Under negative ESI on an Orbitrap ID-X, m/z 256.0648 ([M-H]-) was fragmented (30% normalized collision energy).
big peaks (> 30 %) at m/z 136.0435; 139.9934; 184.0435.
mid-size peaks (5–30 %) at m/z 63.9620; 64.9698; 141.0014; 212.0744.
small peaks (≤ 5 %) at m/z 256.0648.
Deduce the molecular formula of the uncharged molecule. C11H15NO4S. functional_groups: carboxylic acid; sulfonamide; benzene ring. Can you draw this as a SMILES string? CCN(CC)S(=O)(=O)c1ccc(C(=O)O)cc1. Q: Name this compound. Etebenecid.
